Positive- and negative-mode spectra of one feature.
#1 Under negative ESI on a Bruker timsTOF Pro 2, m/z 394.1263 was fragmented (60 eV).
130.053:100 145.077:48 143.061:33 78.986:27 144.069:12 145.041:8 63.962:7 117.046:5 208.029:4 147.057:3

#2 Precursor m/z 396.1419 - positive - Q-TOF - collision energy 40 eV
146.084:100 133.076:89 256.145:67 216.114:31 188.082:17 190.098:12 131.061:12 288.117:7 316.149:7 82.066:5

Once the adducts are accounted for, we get 395.1336 from 394.1263 as [M-H]-, 395.1346 from 396.1419 as [M+H]+.
Q: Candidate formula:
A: C18H25N3O3S2
Q: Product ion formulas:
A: from the [M+H]+ precursor, 256.145 C15H18N3O+, 216.114 C12H14N3O+, 188.082 C10H10N3O+, 146.084 C9H10N2+, 133.076 C8H9N2+
Q: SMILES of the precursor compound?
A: CCSC1CCC(NC(=O)Cn2c(CS(C)(=O)=O)nc3ccccc32)C1
